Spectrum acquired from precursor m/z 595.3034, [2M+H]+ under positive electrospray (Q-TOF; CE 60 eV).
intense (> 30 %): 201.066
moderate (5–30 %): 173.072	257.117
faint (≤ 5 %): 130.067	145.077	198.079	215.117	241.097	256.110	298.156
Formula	C17H19N3O2
Smiles	C=CCN(CC=C)C(=O)c1cccc(-n2c(C)c[nH]c2=O)c1
